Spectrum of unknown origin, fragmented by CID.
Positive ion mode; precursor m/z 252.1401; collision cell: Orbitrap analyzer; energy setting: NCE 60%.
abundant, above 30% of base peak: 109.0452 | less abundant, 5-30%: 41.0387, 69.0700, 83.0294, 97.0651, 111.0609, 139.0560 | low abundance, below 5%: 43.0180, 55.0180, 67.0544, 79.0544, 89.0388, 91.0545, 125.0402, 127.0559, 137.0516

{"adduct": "[M+H]+", "formula": "C14H18FNO2", "smiles": "COc1ccc(F)cc1CNC(=O)C1CC1(C)C"}
